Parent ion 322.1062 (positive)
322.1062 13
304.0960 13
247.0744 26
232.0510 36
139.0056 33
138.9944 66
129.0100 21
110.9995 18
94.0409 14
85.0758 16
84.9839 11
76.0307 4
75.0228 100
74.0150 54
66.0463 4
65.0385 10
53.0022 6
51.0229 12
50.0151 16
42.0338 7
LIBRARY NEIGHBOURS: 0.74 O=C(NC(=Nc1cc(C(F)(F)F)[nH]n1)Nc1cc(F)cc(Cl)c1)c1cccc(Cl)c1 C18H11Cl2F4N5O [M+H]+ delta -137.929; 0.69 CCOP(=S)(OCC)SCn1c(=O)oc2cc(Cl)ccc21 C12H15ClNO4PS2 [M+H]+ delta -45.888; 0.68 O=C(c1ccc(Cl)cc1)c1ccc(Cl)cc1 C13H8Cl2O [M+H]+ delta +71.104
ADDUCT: [M+H]+
FORMULA: C14H16ClN5O2
PRECURSOR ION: C14H17ClN5O2+
RDBE: 9
GROUPS: amide, methoxy, benzene ring, aryl chloride
SMILES: CN(C)c1nc(CNC(=O)c2ccccc2Cl)nc(OC)n1
INSTRUMENT: Orbitrap ID-X, MSn scans merged into one pseudo-MS2
COLLISION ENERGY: stepped or merged NCE 20/40/45/60
